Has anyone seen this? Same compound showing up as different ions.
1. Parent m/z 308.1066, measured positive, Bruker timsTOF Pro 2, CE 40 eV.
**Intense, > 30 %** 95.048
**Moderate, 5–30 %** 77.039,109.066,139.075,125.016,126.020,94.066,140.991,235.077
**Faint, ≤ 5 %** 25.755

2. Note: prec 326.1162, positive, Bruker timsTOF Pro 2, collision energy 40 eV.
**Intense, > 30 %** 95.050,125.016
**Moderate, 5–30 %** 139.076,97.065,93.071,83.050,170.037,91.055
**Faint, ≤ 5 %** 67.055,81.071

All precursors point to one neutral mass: 325.1099 from 308.1066 as [M+H-H2O]+; 325.1089 from 326.1162 as [M+H]+.
Formula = C16H20ClNO4
Fragments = from the [M+H]+ precursor, 139.076 C8H11O2+, 125.016 C7H6Cl+, 97.065 C6H9O+, 95.050 C6H7O+, 93.071 C7H9+
Smiles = O=C(Cc1ccccc1Cl)NCC(C(=O)O)C1CCOCC1
